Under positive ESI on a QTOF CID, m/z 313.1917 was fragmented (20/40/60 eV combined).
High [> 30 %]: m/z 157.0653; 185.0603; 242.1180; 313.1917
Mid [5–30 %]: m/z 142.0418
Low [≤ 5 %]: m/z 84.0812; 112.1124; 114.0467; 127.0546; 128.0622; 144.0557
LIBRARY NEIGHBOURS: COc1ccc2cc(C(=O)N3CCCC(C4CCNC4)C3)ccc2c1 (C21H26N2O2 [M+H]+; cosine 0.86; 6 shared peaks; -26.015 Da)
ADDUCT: [M+H]+
FORMULA: C19H24N2O2
FRAGMENTS: 242.1180 C15H16NO2+; 185.0603 C12H9O2+; 157.0653 C11H9O+; 142.0418 C10H6O+; 128.0622 C10H8+; 127.0546 C10H7+; 114.0467 C9H6+
NEUTRAL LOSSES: C4H9N (pyrrolidine) to 242.1180
SMILES: C(=O)(NCCCN1CCCC1)c1ccc2cc(OC)ccc2c1
